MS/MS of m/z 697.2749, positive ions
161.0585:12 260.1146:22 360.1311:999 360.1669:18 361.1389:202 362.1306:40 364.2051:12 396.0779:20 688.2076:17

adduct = [2M+Na]+
formula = C19H19N3O3
fragments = 360.1311 C19H19N3NaO3+
smiles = COCC(=O)Nc1ccc(NC(=O)c2cccc3c2ccn3C)cc1
instrument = Bruker timsTOF Pro 2
collision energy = stepped 20/40/60 eV
ccs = 206.9
